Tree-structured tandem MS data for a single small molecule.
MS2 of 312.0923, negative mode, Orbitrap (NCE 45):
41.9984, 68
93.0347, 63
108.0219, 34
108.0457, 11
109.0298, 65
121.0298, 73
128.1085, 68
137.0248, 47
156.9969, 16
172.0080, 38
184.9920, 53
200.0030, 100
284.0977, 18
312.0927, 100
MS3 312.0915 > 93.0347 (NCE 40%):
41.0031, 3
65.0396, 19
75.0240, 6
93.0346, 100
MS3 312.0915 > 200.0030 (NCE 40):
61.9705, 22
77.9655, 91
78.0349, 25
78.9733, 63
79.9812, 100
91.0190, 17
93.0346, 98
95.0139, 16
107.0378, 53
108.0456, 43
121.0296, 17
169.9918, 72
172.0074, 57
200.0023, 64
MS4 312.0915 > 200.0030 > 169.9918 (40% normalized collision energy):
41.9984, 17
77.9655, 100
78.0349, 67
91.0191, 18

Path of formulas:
C14H18NO5S- -(C8H13NO4S)-> C6H5O-
C14H18NO5S- -(C7H12O)-> C7H6NO4S- -(CH2O)-> C6H4NO3S-
Adduct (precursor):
[M-H]-
Proposed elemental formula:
C14H19NO5S
Report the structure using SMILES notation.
CC(C)C(C)CC(=O)NS(=O)(=O)c1ccc2c(c1)OCO2
